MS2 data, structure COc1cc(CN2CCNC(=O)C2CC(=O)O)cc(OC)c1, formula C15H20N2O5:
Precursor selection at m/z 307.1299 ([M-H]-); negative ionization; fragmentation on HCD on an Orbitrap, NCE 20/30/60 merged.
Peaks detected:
over 30%: [111.0554]
5 to 30%: [41.9979 / 70.0290 / 121.0285 / 136.0518 / 151.0388 / 151.0751 / 155.0448 / 263.1381 / 307.1275]
up to 5%: [72.0447 / 93.0336 / 109.0397]
